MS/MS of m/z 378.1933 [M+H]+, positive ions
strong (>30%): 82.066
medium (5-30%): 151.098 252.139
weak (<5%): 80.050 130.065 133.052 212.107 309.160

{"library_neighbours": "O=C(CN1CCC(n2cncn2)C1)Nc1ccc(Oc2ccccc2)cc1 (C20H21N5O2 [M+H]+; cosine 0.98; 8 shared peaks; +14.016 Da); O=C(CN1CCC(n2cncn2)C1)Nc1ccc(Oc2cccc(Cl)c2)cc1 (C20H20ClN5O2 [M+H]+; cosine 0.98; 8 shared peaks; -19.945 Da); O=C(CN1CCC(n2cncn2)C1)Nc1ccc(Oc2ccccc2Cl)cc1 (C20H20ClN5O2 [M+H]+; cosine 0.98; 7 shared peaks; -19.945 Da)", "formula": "C21H23N5O2", "fragments": "309.160 C19H21N2O2+, 151.098 C7H11N4+, 82.066 C5H8N+", "groups": "amide; tertiary amine; benzene ring; pyrrolidine", "smiles": "Cc1cccc(Oc2ccc(NC(=O)CN3CCC(n4cncn4)C3)cc2)c1", "instrument": "Bruker timsTOF Pro 2", "collision_energy": "40 eV", "ccs": "206.3"}
